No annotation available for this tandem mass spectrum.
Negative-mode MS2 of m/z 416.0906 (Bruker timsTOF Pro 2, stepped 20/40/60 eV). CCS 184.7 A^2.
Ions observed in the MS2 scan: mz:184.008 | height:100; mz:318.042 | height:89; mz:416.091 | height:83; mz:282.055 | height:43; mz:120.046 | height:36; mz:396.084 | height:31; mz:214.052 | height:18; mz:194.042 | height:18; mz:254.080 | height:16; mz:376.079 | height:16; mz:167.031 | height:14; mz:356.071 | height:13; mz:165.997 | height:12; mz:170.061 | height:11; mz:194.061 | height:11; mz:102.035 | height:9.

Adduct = [M-H]-
Formula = C17H18F3N3O4S
Smiles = C(C#C)C(CC(F)(F)F)NC(=O)c1cccc(S(=O)(=O)N2CCNC(=O)C2)c1
